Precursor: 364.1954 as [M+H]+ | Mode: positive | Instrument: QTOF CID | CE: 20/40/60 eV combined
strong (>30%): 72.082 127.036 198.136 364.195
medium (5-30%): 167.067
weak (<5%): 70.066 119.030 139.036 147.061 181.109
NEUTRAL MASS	363.1871
PRECURSOR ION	C18H24F2N5O+
FRAGMENTS	198.136 C8H16N5O+; 167.067 C10H9F2+; 139.036 C8H5F2+; 127.036 C7H5F2+; 72.082 C4H10N+
FORMULA	C18H23F2N5O
RDBE	9
GROUPS	tertiary amine; urea; benzene ring; pyrazole; aryl fluoride
SMILES	CN(C)CCn1ccc(NC(=O)NC2(c3c(F)cccc3F)CCC2)n1
